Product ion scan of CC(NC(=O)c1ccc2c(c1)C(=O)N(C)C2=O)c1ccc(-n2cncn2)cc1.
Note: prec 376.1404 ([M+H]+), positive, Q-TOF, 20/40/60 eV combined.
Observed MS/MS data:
91.055 [8%]
103.018 [2%]
118.065 [11%]
131.061 [3%]
145.076 [11%]
146.075 [2%]
157.064 [3%]
172.087 [100%]
188.036 [5%]
376.141 [9%]
